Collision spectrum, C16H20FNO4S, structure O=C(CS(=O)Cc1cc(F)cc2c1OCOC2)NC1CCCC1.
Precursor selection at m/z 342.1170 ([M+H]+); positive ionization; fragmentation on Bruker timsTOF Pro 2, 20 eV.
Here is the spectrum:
m=167.0509 i=100 C9H8FO2+; m=137.0405 i=83 C8H6FO+; m=312.1068 i=46 C15H19FNO3S+; m=174.0587 i=19 C7H12NO2S+; m=175.0658 i=10 C7H13NO2S+; m=158.0640 i=9; m=342.1166 i=4 C16H21FNO4S+; m=314.1034 i=4
Ion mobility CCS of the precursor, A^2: 170.9
